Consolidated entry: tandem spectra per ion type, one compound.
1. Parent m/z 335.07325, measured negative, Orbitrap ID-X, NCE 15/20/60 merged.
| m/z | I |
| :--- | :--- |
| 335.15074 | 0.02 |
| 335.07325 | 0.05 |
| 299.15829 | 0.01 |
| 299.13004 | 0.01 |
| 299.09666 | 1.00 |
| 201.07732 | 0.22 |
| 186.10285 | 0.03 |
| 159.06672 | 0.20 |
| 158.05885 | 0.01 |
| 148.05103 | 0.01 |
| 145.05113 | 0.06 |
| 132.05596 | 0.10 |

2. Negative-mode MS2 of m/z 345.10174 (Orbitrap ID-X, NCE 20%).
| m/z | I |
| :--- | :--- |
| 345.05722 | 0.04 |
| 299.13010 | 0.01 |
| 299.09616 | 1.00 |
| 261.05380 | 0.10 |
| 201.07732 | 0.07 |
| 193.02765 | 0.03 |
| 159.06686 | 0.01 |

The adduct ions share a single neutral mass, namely 300.1038 from 335.07325 as [M+Cl]-, 300.1035 from 345.10174 as [M+HCOO]-.
FORMULA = C15H16N4OS
FRAGMENTS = from the [M+Cl]- precursor, 299.09666 C15H15N4OS-; 201.07732 C10H9N4O-; 159.06672 C8H7N4-; 145.05113 C7H5N4-; 132.05596 C7H6N3-
SMILES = CC(O)(CNc1ncnc2cnccc12)Cc1ccsc1
